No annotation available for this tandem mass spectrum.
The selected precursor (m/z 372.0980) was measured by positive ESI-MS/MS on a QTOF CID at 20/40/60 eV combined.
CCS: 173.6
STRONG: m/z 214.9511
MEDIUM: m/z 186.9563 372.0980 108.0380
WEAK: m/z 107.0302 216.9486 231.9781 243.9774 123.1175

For [M+H]+ the neutral molecule weighs 372.0980 - 1.0073 = 371.0907.
Elemental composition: C17H23BrFNO2, +3.0 ppm, RDBE 6.
Consistent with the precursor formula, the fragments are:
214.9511 C8H5BrFO+, loss of C9H19NO
186.9563 C7H5BrF+, loss of C10H19NO2
108.0380 C7H5F+, loss of C10H19BrNO2
107.0302 C7H4F+, loss of C10H20BrNO2
Annotation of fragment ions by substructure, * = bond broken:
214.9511 *C(=O)c1c(C)ccc(F)c1Br
186.9563 *c1c(C)ccc(F)c1Br
108.0380 *c1c(C)ccc(F)c1*
107.0302 *c1c(C)ccc(F)c1*
Best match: Cc1ccc(F)c(Br)c1C(=O)NCC(C)(C)C1CCOCC1 [C17H23BrFNO2]
